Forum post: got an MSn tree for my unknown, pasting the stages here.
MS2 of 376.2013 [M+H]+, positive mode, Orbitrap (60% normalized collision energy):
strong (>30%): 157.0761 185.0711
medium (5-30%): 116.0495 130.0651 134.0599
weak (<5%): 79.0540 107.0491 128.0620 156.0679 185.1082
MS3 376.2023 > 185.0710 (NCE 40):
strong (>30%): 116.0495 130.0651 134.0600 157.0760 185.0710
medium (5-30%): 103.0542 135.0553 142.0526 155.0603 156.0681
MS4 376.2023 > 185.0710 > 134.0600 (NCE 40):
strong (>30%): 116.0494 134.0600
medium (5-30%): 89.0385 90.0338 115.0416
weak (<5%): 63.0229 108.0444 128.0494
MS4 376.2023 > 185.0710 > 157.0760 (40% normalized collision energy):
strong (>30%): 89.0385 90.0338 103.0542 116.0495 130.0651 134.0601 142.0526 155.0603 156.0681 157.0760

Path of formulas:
C23H26N3O2+ -(C12H17NO)-> C11H9N2O+ -(C3HN)-> C8H8NO+
C23H26N3O2+ -(C12H17NO)-> C11H9N2O+ -(CO)-> C10H9N2+
FORMULA	C23H25N3O2
SMILES	Cc1ccn(-c2ccc(C(=O)N3CCC(COc4ccccc4)CC3)cc2)n1
